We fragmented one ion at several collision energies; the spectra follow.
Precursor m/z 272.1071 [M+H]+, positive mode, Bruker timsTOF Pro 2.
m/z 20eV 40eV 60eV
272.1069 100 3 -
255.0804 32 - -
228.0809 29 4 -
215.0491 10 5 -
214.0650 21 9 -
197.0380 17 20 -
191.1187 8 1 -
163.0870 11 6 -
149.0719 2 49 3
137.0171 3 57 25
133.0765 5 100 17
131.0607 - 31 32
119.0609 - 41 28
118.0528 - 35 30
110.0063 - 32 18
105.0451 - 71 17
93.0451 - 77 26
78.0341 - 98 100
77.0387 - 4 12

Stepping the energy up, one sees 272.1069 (C11H18N3O3S+) lose its lead to 78.0341 (C5H4N+).
Q: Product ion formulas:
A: 255.0804 C11H15N2O3S+; 228.0809 C9H14N3O2S+; 215.0491 C8H11N2O3S+; 214.0650 C8H12N3O2S+; 197.0380 C8H9N2O2S+; 163.0870 C9H11N2O+; 149.0719 C8H9N2O+; 137.0171 C6H5N2S+
Q: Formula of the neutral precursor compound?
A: C11H17N3O3S
Q: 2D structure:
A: CC1CN(c2ncccc2S(N)(=O)=O)CCCO1
